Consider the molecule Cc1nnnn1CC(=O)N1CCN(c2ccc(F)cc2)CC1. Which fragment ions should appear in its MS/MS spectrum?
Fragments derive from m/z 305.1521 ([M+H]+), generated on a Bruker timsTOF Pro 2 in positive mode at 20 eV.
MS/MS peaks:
137.0645 ... 16 [C8H8FN+];
138.0721 ... 17 [C8H9FN+];
150.0726 ... 10 [C9H9FN+];
162.0723 ... 9 [C10H9FN+];
163.0798 ... 17 [C10H10FN+];
177.0832 ... 12 [C10H10FN2+];
178.0907 ... 14 [C10H11FN2+];
179.0987 ... 37 [C10H12FN2+];
205.1143 ... 85 [C12H14FN2+];
207.0936 ... 19 [C11H12FN2O+];
237.1277 ... 15;
277.1468 ... 100
CCS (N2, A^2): 165.8
